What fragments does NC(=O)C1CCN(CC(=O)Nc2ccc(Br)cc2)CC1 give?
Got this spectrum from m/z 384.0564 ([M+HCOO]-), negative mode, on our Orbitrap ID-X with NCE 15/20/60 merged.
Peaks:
#mass	Rel. Int.	label
41.998	23	CNO-
44.998	94
78.919	290	Br-
169.961	181	C6H5BrN-
338.049	999	C14H17BrN3O2-
